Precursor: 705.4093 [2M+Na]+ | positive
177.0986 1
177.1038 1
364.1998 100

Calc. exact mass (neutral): 341.2103
Which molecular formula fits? C20H27N3O2
Which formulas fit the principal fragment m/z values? 364.1998 C20H27N3NaO2+
Please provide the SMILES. O=C(NC1CC1)C1CCCN1C(=O)NCCC1Cc2ccccc2C1
Instrument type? Bruker timsTOF Pro 2
Collision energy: stepped 20/40/60 eV
Collision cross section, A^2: 262.9
